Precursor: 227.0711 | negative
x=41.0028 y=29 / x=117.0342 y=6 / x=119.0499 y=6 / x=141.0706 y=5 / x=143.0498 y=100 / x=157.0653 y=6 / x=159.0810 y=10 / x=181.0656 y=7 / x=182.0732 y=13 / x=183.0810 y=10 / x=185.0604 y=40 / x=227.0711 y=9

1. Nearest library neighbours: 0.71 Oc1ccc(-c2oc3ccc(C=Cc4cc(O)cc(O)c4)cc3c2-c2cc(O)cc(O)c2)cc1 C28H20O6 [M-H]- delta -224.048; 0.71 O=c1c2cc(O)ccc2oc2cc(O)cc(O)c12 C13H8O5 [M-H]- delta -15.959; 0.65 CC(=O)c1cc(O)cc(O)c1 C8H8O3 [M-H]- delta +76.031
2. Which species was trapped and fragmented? [M-H]-
3. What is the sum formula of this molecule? C14H12O3
4. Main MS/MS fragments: 183.0810 C13H11O-; 182.0732 C13H10O-; 181.0656 C13H9O-; 119.0499 C8H7O-; 117.0342 C8H5O-
5. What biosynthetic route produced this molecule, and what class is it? Shikimates and Phenylpropanoids > Stilbenoids
6. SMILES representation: Oc1ccc(C=Cc2cc(O)cc(O)c2)cc1
7. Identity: resveratrol
8. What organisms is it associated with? Vitis vinifera, Gnetum gnemon, Arachis hypogaea and others
9. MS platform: Orbitrap ID-X
10. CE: NCE 45
